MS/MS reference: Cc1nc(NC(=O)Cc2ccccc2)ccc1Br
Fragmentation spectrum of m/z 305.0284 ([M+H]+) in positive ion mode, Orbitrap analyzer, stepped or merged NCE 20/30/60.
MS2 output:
91.054	71
108.068	10
142.949	5
169.960	6
186.986	83
187.971	16
287.018	41
305.028	100
